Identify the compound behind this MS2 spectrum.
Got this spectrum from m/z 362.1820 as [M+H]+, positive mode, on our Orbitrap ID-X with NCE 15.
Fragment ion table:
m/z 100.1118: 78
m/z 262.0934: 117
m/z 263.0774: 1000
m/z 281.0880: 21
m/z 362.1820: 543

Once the [M+H]+ adduct is accounted for, M = 362.1820 - 1.0073 = 361.1747 Da.
5 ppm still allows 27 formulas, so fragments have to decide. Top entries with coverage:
C13H28FNO9 -0.2 ppm, 98%
C17H31NO3S2 +0.5 ppm, 98%
C17H23N5O4 -0.8 ppm, 98%
C12H24ClN9O2 +1.6 ppm, 98%
Tied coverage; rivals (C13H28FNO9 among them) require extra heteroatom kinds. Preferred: C17H23N5O4, -0.8 ppm, RDBE 9.
The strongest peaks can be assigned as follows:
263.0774 C11H11N4O4+, loss of C6H13N
262.0934 C11H12N5O3+, loss of C6H12O
100.1118 C6H14N+, loss of C11H10N4O4
Answer: C17H23N5O4, Cn1c(=O)c2nc(CCC(=O)NC3CCCCC3)c(=O)[nH]c2n(C)c1=O
